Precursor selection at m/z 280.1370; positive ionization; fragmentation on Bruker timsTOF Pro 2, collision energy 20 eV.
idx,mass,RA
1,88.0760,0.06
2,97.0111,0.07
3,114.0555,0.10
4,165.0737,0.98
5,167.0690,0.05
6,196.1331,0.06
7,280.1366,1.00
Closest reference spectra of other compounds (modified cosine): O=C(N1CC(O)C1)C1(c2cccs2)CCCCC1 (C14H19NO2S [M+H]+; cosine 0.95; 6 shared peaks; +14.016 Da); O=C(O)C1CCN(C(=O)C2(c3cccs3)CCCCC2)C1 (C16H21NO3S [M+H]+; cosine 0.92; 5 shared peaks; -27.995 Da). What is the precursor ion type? [M+H]+. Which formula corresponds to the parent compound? C15H21NO2S. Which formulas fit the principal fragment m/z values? 165.0737 C10H13S+; 114.0555 C5H8NO2+; 97.0111 C5H5S+. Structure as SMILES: O=C(N1CCC(O)C1)C1(c2cccs2)CCCCC1.
